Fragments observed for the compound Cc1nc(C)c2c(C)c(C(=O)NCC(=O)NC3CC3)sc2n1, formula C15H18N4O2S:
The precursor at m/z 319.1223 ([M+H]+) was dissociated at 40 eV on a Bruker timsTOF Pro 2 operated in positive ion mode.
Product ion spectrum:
BEGIN PEAKS
'136.0228','25'
'177.0490','538' C9H9N2S+
'179.0495','39'
'205.0439','999' C10H9N2OS+
'207.0413','60'
'234.0706','440' C11H12N3OS+
'236.0677','22'
END PEAKS
Collision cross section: 182.2
